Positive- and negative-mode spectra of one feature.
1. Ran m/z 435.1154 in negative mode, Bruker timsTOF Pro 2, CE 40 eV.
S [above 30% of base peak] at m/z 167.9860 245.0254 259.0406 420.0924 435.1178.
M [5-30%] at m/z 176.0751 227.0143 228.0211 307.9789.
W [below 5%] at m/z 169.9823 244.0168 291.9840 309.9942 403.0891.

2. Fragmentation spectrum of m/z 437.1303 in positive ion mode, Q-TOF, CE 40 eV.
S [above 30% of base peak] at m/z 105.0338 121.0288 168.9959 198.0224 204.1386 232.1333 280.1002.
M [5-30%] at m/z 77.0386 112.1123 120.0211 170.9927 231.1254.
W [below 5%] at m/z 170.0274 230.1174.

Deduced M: 436.1227 from 435.1154 as [M-H]-, 436.1230 from 437.1303 as [M+H]+.
Elemental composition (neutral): C21H25ClN2O4S. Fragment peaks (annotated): from the [M+H]+ precursor, 280.1002 C14H18NO3S+, 198.0224 C8H8NO3S+, 168.9959 C7H5O3S+, 112.1123 C7H14N+, 105.0338 C7H5O+. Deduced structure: COc1ccc(Cl)cc1NC(=O)c1cccc(S(=O)(=O)N(C)C2CCCCC2)c1.
